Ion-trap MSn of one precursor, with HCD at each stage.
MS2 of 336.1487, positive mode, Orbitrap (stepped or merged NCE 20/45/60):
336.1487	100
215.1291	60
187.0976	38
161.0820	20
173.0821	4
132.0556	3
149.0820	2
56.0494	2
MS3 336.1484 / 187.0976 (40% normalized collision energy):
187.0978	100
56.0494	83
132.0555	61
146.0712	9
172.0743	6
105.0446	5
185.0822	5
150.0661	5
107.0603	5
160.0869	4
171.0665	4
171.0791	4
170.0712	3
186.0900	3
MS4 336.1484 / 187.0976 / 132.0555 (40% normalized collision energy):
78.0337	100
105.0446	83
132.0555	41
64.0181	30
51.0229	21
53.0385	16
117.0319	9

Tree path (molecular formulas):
C15H22N5O2S+, minus C5H11NO2S gives C10H11N4+, minus C3H5N gives C7H6N3+
1. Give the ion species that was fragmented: [M+H]+
2. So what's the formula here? C15H21N5O2S
3. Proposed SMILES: Cn1ccc2c(N3CCCC(NS(=O)(=O)C4CC4)C3)ncnc21
